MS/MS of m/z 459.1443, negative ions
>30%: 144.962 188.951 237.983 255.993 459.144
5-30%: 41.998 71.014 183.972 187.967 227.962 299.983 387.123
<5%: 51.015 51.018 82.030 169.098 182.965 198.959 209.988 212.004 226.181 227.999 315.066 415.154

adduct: [M-H]-
candidate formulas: C14H27Cl2FN8O4 (-0.1 ppm), C17H30F2N2O6S2 (+0.5 ppm), C21H33O5PS2 (+1.9 ppm), C21H30Cl2N2O5 (-3.5 ppm), C22H28Cl2F2N2O2 (+4.3 ppm); 150 CHNOPSFCl formulas within 5 ppm
formula: C21H30Cl2N2O5
fragments: 255.993 C11H8Cl2NO2-, 237.983 C11H6Cl2NO-, 144.962 C6H3Cl2-
class: Organic acids and derivatives > Carboxylic acids and derivatives > Amino acids, peptides, and analogues
groups: carboxylic acid, amide, methoxy, benzene ring, aryl chloride
smiles: CCCCCN(CCCOC)C(=O)C(CCC(=O)O)NC(=O)c1ccc(Cl)c(Cl)c1
name: Loxiglumide
instrument: Orbitrap ID-X, MSn scans merged into one pseudo-MS2
collision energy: NCE 20/30/40/60 merged
